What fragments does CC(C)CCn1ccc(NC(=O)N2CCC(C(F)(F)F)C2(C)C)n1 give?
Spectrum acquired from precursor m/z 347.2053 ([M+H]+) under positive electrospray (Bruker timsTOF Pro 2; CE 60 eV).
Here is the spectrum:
| m/z | rel. int. | ion |
|---|---|---|
| 81.070 | 40 | C6H9+ |
| 82.040 | 68 | C3H4N3+ |
| 84.056 | 78 | C3H6N3+ |
| 86.040 | 43 |  |
| 91.055 | 115 |  |
| 103.036 | 68 | C5H5F2+ |
| 108.081 | 77 | C7H10N+ |
| 109.046 | 207 |  |
| 110.036 | 501 | C4H4N3O+ |
| 111.061 | 304 |  |
| 128.088 | 999 | C7H11FN+ |
| 131.067 | 74 | C7H9F2+ |
| 132.063 | 59 | C6H8F2N+ |
| 148.094 | 63 | C7H12F2N+ |
| 152.069 | 264 | C6H9F3N+ |
| 168.100 | 60 | C7H13F3N+ |
Collision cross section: 184.6
